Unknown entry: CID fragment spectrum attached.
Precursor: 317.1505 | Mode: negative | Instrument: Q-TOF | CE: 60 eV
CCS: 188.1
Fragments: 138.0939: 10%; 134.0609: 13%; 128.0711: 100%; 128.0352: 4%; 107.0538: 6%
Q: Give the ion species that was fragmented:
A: [M-H]-
Q: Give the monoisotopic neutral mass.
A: 318.1580
Q: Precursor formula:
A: C17H21N2O4-
Q: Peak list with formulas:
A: 138.0939 C8H12NO-; 134.0609 C8H8NO-; 128.0711 C6H10NO2-; 128.0352 C5H6NO3-
Q: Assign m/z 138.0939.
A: C8H12NO-
Q: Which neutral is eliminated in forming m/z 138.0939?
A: C9H9NO3
Q: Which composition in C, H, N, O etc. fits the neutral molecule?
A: C17H22N2O4
Q: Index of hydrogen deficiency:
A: 8
Q: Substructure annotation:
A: carboxylic acid; amide; benzene ring; piperidine
Q: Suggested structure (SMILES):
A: Cc1ccccc1C(=O)NCCC(=O)N1CCC(C(=O)O)CC1
